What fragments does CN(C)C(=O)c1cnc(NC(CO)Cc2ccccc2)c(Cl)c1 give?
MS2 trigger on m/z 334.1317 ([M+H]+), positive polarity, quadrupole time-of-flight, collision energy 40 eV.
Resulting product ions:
dominant [30-100%]: 91.055 [C7H7+] 155.001 [C6H4ClN2O+] 200.059 [C8H11ClN3O+]
intermediate [5-30%]: 105.071 [C8H9+] 117.071 [C9H9+] 157.017 [C6H6ClN2O+]
CCS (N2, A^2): 180.1
